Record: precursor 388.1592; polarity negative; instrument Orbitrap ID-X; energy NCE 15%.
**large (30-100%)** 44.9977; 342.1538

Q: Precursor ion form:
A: [M+HCOO]-
Q: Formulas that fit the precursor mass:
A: C18H19F2N5 (+0.4 ppm), C15H28F3NS2 (-1.5 ppm), C12H29N3O4S2 (+3.1 ppm); 21 CHNOPSFCl formulas within 5 ppm
Q: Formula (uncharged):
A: C18H19F2N5
Q: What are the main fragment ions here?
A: 342.1538 C18H18F2N5-
Q: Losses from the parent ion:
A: CH2O2 (formic acid from the adduct) to 342.1538
Q: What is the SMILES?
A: Cc1cn[nH]c1CNC1CCc2nc(-c3ccc(F)cc3F)cn2C1
